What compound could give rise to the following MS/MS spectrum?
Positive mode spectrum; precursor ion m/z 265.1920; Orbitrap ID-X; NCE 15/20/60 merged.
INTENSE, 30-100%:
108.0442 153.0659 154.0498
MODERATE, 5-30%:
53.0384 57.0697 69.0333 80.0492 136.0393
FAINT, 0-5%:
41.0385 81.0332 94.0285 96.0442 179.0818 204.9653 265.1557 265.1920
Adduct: [M+H]+. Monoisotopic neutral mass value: 264.1838. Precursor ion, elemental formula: C15H25N2O2+. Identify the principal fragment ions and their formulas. 153.0659 C7H9N2O2+, 108.0442 C6H6NO+, 53.0384 C4H5+. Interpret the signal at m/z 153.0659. C7H9N2O2+. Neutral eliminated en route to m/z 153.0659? C8H16. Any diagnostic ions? 57.0697 = butyl cation. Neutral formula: C15H24N2O2. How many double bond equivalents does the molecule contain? 5. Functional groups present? amide. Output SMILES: CC(C)(CC(C)(C)C)NC(=O)c1ncoc1C1CC1.
